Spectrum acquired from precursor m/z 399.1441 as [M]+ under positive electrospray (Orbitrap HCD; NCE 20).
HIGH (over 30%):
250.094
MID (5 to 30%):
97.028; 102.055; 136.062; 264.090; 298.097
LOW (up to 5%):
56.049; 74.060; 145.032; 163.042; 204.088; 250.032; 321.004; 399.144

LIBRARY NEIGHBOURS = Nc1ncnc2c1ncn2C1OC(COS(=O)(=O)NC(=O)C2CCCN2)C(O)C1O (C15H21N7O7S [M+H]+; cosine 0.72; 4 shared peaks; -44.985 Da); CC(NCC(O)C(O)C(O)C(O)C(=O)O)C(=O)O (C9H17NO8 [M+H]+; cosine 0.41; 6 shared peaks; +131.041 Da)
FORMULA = C15H23N6O5S+
FRAGMENTS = 298.097 C11H16N5O3S+; 250.094 C10H12N5O3+; 136.062 C5H6N5+
CLASS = Nucleosides, nucleotides, and analogues > 5-deoxyribonucleosides > 5-deoxy-5-thionucleosides
NP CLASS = Carbohydrates / Nucleosides
NAME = S-adenosyl-L-methionine
SMILES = [S+](C)(CCC(N)C(=O)O)CC1OC(n2cnc3c(N)ncnc32)C(O)C1O
REPORTED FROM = Homo sapiens, Arabidopsis thaliana
